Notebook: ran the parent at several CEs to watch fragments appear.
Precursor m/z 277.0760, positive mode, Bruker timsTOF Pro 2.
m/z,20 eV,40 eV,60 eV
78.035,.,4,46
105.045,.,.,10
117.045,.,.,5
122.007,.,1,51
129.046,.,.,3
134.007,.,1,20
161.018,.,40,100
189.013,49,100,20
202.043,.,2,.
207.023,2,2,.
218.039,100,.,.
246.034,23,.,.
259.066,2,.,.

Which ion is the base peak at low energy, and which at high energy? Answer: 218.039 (C10H8N3OS+) and 161.018 (C8H5N2S+), respectively.
ADDUCT: [M+H]+
FRAGMENTS: 246.034 C11H8N3O2S+; 218.039 C10H8N3OS+; 189.013 C9H5N2OS+; 161.018 C8H5N2S+; 78.035 C5H4N+
FORMULA: C12H12N4O2S
SMILES: C(NC(=O)c1csc(-c2ccccn2)n1)C(=O)NC
